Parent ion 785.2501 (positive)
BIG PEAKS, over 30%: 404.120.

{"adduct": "[2M+Na]+", "neutral_mass": "381.1300", "formula": "C18H18F3N3O3", "rdbe": "10", "instrument": "Bruker timsTOF Pro 2", "collision_energy": "40 eV", "ccs": "263.4"}
